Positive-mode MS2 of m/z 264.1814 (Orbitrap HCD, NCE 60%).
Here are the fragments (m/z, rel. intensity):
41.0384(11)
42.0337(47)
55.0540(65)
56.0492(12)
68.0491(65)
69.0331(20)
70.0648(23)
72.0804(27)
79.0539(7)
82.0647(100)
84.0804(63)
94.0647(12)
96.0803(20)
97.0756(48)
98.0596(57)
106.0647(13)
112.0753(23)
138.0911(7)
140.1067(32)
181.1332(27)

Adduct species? [M+H]+
Which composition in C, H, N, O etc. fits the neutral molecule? C13H21N5O
SMILES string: Cn1cc(CN2CCC(C(=O)N3CCCC3)C2)nn1
